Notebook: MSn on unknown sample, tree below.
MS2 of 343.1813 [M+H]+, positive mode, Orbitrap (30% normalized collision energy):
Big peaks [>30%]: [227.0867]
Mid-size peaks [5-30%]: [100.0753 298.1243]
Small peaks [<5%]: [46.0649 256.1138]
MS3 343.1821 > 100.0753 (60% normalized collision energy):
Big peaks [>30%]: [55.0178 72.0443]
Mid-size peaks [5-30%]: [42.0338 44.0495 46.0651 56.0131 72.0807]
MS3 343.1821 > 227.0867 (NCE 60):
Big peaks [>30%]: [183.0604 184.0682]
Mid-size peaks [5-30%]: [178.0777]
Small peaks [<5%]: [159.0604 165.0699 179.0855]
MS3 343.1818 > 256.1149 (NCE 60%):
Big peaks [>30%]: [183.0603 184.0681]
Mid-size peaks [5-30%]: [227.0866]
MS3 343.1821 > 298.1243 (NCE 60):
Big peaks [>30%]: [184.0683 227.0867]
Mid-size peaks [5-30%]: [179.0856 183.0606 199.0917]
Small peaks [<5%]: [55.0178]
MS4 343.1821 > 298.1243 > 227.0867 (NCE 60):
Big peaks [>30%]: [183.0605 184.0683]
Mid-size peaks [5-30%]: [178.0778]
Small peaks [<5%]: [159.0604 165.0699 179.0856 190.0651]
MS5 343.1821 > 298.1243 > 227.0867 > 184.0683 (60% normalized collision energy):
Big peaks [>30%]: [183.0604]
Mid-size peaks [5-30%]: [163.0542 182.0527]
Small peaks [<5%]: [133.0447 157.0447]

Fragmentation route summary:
C20H24FN2O2+ -(C15H14FNO)-> C5H10NO+
C20H24FN2O2+ -(C5H12N2O)-> C15H12FO+
C20H24FN2O2+ -(C4H9NO)-> C16H15FNO+
C20H24FN2O2+ -(C2H7N)-> C18H17FNO2+ -(C3H5NO)-> C15H12FO+ -(C2H3O)-> C13H9F+
Write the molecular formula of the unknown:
C20H23FN2O2
Proposed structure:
Cc1ccc(-c2ccc(C(=O)NCCC(=O)N(C)C)c(F)c2)cc1C
